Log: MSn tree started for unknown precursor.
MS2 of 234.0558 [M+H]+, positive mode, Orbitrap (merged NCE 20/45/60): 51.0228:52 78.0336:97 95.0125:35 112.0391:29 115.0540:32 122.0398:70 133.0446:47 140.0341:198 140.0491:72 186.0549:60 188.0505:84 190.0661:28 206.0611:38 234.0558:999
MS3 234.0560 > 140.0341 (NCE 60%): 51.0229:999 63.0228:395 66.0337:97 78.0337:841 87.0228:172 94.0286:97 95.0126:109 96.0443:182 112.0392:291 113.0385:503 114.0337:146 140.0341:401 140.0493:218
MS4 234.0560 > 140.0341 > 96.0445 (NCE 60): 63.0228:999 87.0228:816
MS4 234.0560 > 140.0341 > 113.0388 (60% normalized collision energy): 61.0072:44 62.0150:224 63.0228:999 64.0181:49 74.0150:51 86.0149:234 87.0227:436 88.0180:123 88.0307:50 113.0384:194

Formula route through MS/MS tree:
C12H9FNO3+ -(C6H3F)-> C6H6NO3+ -(CO2)-> C5H6NO+
1. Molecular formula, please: C12H8FNO3
2. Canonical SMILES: c1(=O)ccc(C(=O)O)cn1-c1ccccc1F
